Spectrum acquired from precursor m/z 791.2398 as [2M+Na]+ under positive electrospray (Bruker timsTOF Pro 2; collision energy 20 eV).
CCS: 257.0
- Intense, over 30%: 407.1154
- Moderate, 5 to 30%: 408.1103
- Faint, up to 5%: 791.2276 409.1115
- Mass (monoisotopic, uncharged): 384.1256
- Write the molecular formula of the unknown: C19H20N4O3S
